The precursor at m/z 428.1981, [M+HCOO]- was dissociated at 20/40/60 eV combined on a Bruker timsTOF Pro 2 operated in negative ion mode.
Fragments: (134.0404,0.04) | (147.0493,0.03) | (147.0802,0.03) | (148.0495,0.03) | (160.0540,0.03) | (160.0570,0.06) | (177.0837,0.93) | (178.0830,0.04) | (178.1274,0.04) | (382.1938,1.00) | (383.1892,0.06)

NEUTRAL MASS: 383.2009
PRECURSOR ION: C23H27FN3O4-
FRAGMENTS: 382.1938 C22H25FN3O2-, 177.0837 C10H10FN2-, 160.0570 C10H7FN-, 147.0493 C9H6FN-, 134.0404 C8H5FN-
NEUTRAL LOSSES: CH2O2 (formic acid from the adduct) to 382.1938
FORMULA: C22H26FN3O2
RDBE: 11
GROUPS: alcohol; urea; benzene ring; indole; aryl fluoride
SMILES: CC(CO)(CNC(=O)NCCc1c[nH]c2ccc(F)cc12)Cc1ccccc1
